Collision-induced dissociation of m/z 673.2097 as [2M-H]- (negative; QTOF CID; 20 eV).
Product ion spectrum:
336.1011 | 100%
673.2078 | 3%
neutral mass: 337.1081
formula: C17H20ClNO4
